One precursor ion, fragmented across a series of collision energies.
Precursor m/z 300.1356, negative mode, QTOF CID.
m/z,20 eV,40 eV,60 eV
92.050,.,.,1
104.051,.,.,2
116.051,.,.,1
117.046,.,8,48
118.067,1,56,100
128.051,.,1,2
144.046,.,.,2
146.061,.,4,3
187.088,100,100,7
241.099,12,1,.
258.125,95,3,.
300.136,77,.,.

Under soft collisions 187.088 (C11H11N2O-) leads; under hard collisions 118.067 (C8H8N-) leads.
Question: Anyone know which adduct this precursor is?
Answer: [M-H]-
Question: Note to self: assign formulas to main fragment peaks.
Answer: 258.125 C14H16N3O2-; 241.099 C14H13N2O2-; 187.088 C11H11N2O-; 118.067 C8H8N-
Question: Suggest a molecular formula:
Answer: C16H19N3O3
Question: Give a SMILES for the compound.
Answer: CC(=O)NCCC(=O)Nc1ccc(-c2nc(C)c(C)o2)cc1
